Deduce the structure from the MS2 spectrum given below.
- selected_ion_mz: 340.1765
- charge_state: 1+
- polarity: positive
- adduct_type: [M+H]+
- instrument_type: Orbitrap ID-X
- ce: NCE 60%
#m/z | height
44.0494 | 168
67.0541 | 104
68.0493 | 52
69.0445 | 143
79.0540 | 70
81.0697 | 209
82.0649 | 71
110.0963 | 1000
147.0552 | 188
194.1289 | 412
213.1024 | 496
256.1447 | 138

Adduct [M+H]+ -> M = 340.1765 - 1.0073 = 339.1692 Da
16 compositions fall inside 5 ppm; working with C18H21N5O2 (-0.9 ppm; RDBE 11).
Fragment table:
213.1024 C13H13N2O+, loss of C5H9N3O
194.1289 C10H16N3O+, loss of C8H6N2O
147.0552 C8H7N2O+, loss of C10H15N3O
110.0963 C7H12N+, loss of C11H10N4O2
81.0697 C6H9+, loss of C12H13N5O2
Annotation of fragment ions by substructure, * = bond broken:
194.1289 *CC1CCN(Cc2nc(C)no2)CC1
147.0552 *n1cnc2ccccc2c1=O
110.0963 *CC1CCN(C*)CC1
With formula C18H21N5O2, the structure that explains the spectrum is Cc1noc(CN2CCC(Cn3cnc4ccccc4c3=O)CC2)n1.
